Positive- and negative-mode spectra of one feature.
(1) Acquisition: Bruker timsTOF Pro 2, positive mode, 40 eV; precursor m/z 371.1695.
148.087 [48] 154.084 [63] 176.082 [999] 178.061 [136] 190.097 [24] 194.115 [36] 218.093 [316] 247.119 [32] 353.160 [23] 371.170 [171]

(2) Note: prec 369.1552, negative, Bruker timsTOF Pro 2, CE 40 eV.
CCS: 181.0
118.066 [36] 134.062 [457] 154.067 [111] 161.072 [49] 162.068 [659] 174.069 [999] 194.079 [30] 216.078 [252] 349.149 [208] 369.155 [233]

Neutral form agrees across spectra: 370.1622 from 371.1695 as [M+H]+, 370.1625 from 369.1552 as [M-H]-.
Proposed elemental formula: C17H21F3N4O2. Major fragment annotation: from the [M+H]+ precursor, 247.119 C12H15N4O2+, 218.093 C11H12N3O2+, 176.082 C9H10N3O+, 154.084 C6H11F3N+, 148.087 C8H10N3+. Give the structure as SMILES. Oc1cc2nc(C)c(CCC(=O)N3CC(C)(CC(F)(F)F)C3)c(C)n2n1.
